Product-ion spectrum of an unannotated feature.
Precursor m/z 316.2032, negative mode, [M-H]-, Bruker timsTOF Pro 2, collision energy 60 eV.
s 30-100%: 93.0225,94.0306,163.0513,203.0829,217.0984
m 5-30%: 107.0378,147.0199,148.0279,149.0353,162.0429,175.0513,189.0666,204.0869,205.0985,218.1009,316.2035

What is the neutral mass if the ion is [M-H]-? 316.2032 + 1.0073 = 317.2105 Da.
11 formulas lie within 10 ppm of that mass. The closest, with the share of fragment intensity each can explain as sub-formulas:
C18H27N3O2 +0.5 ppm, 97%
C11H27N9S -1.7 ppm, 62%
C8H25F2N9O2 +1.7 ppm, 70%
C13H28ClN7 +3.2 ppm, 97%
C16H32NO3P -4.7 ppm, 67%
Equally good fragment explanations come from C18H27N3O2 and C13H28ClN7. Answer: C18H27N3O2, with +0.5 ppm error and RDBE 7.
Taking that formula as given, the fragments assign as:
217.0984 C12H13N2O2-, loss of C6H13N
203.0829 C11H11N2O2-, loss of C7H15N
189.0666 C10H9N2O2-, loss of C8H17N
163.0513 C8H7N2O2-, loss of C10H19N
149.0353 C7H5N2O2-, loss of C11H21N
94.0306 C5H4NO-, loss of C13H22N2O
93.0225 C5H3NO-, loss of C13H23N2O
Structure: CC1CCN(CC2CCCN(C(=O)c3cc(O)ccn3)C2)CC1 (C18H27N3O2).
